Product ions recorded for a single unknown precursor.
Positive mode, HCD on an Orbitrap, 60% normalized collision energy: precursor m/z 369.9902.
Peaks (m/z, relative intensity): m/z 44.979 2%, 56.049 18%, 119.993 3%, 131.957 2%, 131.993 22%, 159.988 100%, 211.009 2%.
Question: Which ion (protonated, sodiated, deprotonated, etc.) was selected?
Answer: [M+H]+
Question: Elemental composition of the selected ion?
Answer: C14H13ClN3OS3+
Question: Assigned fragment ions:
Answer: 159.988 C5H6NOS2+, 131.993 C4H6NS2+, 56.049 C3H6N+
Question: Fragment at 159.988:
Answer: C5H6NOS2+
Question: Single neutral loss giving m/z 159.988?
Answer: C9H7ClN2S
Question: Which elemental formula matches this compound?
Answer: C14H12ClN3OS3
Question: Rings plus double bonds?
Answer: 10
Question: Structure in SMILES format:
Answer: c1cc(Cl)ccc1-c1csc(NC(=O)CSC2=NCCS2)n1
Question: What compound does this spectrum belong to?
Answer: N-[4-(4-chlorophenyl)-1,3-thiazol-2-yl]-2-(4,5-dihydro-1,3-thiazol-2-ylsulfanyl)acetamide
